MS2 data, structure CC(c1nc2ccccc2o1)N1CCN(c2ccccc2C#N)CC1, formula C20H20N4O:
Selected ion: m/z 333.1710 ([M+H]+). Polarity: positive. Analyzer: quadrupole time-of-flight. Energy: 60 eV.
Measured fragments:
129.0456:100 157.0765:70 185.0954:62 170.0727:26 145.0768:24 184.0875:17 84.0818:17 102.0344:15
